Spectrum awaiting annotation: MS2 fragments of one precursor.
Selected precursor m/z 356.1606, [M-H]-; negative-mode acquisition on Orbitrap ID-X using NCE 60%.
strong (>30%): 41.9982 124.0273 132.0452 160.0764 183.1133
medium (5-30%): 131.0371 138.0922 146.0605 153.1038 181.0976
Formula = C19H23N3O4
Name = Protubonine A
Smiles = N1C(=O)C2CC3(O)c4ccccc4N(C(C)=O)C3N2C(=O)C1CC(C)C
